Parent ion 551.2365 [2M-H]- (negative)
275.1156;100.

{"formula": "C13H16N4O3", "instrument": "Bruker timsTOF Pro 2", "collision_energy": "20 eV", "ccs": "226.0"}
